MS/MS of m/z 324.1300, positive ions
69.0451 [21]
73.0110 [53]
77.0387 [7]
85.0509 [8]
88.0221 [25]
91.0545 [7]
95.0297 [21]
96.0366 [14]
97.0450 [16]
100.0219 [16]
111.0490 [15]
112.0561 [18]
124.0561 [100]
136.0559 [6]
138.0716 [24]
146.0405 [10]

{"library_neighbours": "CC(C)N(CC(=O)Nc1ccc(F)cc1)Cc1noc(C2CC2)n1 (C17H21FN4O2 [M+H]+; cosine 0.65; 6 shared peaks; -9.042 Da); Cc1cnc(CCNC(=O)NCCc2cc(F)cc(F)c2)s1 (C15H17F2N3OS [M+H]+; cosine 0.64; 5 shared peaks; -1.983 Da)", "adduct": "[M+H]+", "formula": "C14H18FN5OS", "smiles": "c1(NC(=O)C(C)SCc2nnnn2CCC)cccc(F)c1", "instrument": "Bruker timsTOF Pro 2", "collision_energy": "60 eV", "ccs": "176.5"}
